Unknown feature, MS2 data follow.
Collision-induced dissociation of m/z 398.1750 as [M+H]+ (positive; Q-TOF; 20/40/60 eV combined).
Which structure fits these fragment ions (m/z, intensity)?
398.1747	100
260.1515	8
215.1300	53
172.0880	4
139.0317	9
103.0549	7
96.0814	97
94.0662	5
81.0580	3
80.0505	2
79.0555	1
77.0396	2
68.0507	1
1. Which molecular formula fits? C21H24ClN5O
2. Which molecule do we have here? N-[1-(2-chlorophenyl)ethyl]-2-(4-{[1,2,4]triazolo[4,3-a]pyridin-3-yl}piperidin-1-yl)acetamide
3. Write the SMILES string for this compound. CC(NC(=O)CN1CCC(c2nnc3ccccn23)CC1)c1ccccc1Cl
